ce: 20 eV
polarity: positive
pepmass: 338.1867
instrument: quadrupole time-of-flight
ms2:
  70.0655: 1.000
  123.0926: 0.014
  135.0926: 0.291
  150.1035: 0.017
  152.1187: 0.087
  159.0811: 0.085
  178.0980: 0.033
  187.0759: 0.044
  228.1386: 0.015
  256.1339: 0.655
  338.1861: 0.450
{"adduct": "[M+H]+", "neutral_mass": "337.1790", "precursor_ion": "C20H24N3O2+", "fragments": "256.1339 C16H18NO2+, 159.0811 C11H11O+, 152.1187 C8H14N3+, 135.0926 C8H11N2+, 70.0655 C4H8N+", "diagnostic_ions": "70.0655 = pyrrolinium (proline/pyrrolidine immonium)", "formula": "C20H23N3O2", "rdbe": "11", "groups": "amide; benzene ring; pyrrolidine; furan; pyrazole", "smiles": "Cc1ccc2c(CC(=O)N3CCCC3c3cnn(C)c3)coc2c1C"}
